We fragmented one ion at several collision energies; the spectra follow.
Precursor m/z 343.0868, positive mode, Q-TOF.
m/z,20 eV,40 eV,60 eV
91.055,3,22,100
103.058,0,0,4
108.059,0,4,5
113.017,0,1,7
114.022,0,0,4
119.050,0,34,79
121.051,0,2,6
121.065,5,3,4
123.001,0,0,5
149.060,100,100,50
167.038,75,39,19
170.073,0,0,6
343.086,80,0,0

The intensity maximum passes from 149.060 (C9H9O2+) at low energy to 91.055 (C7H7+) at high energy.
1. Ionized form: [M+H]+
2. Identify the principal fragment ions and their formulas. 167.038 C6H7N4S+, 149.060 C9H9O2+, 119.050 C8H7O+, 91.055 C7H7+
3. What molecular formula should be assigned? C16H14N4O3S
4. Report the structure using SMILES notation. CC(C(=O)Nc1nc2n(c1C#N)CCS2)c1ccc2c(c1)OCO2
